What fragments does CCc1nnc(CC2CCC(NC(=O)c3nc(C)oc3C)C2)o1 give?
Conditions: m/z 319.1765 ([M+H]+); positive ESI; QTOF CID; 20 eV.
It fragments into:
HIGH at m/z 319.1776; 179.1186.
MID at m/z 124.0399; 222.1245; 141.0668.
LOW at m/z 194.0934; 98.0605; 301.1678; 113.0717; 263.1504.
CCS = 177.0
